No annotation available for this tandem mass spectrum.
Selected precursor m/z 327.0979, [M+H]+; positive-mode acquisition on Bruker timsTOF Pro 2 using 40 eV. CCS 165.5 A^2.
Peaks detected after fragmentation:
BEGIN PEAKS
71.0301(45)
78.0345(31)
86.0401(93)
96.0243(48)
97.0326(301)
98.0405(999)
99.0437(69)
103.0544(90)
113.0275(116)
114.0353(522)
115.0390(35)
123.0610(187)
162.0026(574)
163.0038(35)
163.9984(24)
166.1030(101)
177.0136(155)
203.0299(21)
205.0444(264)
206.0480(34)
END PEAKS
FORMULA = C15H16F2N2O2S
SMILES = O=S(=O)(c1cncc(F)c1)N(CC)C(C)c1ccc(F)cc1
NAME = N-ethyl-5-fluoro-N-[1-(4-fluorophenyl)ethyl]pyridine-3-sulfonamide
